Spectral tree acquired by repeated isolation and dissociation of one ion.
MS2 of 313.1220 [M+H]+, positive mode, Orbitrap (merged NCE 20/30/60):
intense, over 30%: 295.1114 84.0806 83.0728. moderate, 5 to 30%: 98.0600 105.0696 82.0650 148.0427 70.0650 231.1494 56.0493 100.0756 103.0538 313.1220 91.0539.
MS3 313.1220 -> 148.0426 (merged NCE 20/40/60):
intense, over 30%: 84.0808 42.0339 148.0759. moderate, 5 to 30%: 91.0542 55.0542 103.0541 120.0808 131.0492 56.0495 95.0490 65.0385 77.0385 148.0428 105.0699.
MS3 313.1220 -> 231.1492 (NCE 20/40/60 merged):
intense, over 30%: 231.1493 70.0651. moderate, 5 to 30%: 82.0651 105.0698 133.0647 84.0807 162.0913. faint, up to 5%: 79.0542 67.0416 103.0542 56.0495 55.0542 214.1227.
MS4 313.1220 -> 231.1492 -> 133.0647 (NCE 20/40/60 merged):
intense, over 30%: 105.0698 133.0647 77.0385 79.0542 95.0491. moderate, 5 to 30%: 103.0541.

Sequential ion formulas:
C14H21N2O4S+ -(C9H11NO2)-> C5H10NO2S+
Deduce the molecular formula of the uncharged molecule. C14H20N2O4S
Q: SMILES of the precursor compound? O=C(O)c1cccc(CCNS(=O)(=O)N2CCCCC2)c1
